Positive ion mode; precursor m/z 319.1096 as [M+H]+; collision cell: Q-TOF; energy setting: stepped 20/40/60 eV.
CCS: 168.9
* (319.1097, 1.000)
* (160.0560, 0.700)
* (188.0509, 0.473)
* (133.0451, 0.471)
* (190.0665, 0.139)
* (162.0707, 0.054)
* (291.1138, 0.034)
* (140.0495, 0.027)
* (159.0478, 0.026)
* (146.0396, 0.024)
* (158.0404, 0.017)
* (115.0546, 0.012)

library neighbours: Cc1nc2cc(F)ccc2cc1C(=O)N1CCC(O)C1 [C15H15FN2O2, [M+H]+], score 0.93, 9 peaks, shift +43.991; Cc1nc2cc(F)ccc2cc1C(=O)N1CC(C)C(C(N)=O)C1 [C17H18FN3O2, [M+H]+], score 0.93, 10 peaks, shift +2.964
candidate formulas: C16H21ClF2S (+0.8 ppm), C8H17ClF2N6O3 (+1.4 ppm), C16H15FN2O4 (+2.3 ppm); 68 CHNOPSFCl formulas within 10 ppm
formula: C16H15FN2O4
fragments: 190.0665 C11H9FNO+; 188.0509 C11H7FNO+; 160.0560 C10H7FN+
smiles: n1c(C)c(C(=O)N2CCOC(C(=O)O)C2)cc2ccc(F)cc12
